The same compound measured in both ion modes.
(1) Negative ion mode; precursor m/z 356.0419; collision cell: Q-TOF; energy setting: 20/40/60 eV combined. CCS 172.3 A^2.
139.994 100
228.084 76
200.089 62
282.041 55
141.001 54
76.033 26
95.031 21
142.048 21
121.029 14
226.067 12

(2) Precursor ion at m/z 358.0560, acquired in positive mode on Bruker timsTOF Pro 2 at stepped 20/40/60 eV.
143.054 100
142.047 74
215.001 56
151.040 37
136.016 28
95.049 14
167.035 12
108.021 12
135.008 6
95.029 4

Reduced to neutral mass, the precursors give 357.0492 from 356.0419 as [M-H]-; 357.0487 from 358.0560 as [M+H]+.
Proposed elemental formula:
C15H13F2NO5S
Peak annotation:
from the [M+H]+ precursor, 215.001 C8H7O5S+, 142.047 C7H6F2N+, 135.008 C7H3O3+, 95.049 C6H7O+, 95.029 C6H4F+
SMILES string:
COc1ccc(S(=O)(=O)N(C)c2c(F)cccc2F)cc1C(=O)O
